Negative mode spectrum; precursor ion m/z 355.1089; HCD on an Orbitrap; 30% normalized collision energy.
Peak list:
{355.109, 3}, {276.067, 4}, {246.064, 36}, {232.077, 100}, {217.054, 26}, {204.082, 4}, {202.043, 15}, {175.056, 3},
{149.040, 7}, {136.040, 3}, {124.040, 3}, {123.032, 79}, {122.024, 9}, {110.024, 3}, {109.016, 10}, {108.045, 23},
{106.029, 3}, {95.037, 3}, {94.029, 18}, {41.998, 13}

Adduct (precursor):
[M-H]-
Neutral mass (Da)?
356.1172
Formula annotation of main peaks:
246.064 C12H10N2O4-; 123.032 C6H5NO2-; 108.045 C6H6NO-
Suggest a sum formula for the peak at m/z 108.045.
C6H6NO-
Candidate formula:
C19H17FN2O4
Best-matching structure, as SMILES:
Cn1cc(OCc2ccc(F)cc2)c(=O)cc1C(=O)NCc1ccco1
